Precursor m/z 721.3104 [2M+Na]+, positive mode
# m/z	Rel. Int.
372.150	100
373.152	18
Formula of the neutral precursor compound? C18H21F2N3O2
Give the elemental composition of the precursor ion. C36H42F4N6NaO4+
Which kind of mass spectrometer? Bruker timsTOF Pro 2
Collision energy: 20 eV
CCS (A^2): 254.1
